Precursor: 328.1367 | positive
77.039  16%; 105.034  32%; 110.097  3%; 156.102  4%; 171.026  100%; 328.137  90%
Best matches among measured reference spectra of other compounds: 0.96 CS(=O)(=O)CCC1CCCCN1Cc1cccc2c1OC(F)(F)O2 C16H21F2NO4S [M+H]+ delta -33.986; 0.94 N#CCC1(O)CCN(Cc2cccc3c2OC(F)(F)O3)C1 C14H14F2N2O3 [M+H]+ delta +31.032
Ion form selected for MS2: [M+H]+
Determine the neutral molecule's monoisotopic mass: 327.1282
Based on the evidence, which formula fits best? C16H19F2NO4
Report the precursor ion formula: C16H20F2NO4+
Groups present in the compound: carboxylic acid, tertiary amine, benzene ring, piperidine
Annotation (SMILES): CC1CC(C(=O)O)CC(C)N1Cc1cccc2c1OC(F)(F)O2
Identify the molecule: 1-[(2,2-difluoro-1,3-dioxaindan-4-yl)methyl]-2,6-dimethylpiperidine-4-carboxylic acid
Instrument: Bruker timsTOF Pro 2
CE: 20/40/60 eV combined
